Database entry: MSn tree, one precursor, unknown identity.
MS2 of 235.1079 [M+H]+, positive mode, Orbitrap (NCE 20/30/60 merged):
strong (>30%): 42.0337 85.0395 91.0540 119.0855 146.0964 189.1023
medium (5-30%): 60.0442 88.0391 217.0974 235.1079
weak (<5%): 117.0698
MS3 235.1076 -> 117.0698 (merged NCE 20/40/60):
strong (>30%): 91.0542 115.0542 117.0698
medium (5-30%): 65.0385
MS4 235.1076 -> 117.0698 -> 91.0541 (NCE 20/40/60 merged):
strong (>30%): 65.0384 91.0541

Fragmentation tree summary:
C12H15N2O3+ -(C3H6N2O3)-> C9H9+ -(C2H2)-> C7H7+
Question: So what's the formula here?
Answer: C12H14N2O3
Question: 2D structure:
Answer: O=C(O)CN1CCC(c2ccccc2)NC1=O
